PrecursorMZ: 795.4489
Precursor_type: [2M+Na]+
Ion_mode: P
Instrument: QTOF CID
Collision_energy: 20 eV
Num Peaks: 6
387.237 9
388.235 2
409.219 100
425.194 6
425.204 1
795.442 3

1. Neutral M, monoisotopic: 386.2293
2. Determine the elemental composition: C19H29F3N4O
3. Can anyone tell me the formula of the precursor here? C38H58F6N8NaO2+
